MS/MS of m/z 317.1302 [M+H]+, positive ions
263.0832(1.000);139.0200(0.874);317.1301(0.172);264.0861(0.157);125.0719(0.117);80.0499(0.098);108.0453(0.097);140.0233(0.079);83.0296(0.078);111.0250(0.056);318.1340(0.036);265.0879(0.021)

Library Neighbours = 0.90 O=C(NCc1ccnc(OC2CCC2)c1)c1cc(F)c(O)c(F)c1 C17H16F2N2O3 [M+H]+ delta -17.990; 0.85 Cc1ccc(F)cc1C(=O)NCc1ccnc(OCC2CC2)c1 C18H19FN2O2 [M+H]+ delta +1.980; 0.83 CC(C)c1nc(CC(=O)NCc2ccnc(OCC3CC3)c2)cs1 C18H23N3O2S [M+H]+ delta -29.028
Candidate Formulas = C17H17FN2O3 (+1.9 ppm), C10H25N2O5PS (+2.4 ppm), C9H21FN4O5S (+4.0 ppm), C11H26Cl2N4S (-8.2 ppm), C15H17ClN6 (+8.2 ppm); 52 CHNOPSFCl formulas within 10 ppm
Formula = C17H17FN2O3
Rdbe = 10
Smiles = O=C(NCc1ccnc(OCC2CC2)c1)c1ccc(O)cc1F
Instrument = Bruker timsTOF Pro 2
Collision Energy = 20/40/60 eV combined
Ccs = 176.8
